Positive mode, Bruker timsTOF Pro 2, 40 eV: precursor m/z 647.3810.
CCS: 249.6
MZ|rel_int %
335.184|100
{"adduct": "[2M+Na]+", "neutral_mass": "312.1950", "formula": "C18H24N4O", "fragments": "335.184 C18H24N4NaO+"}
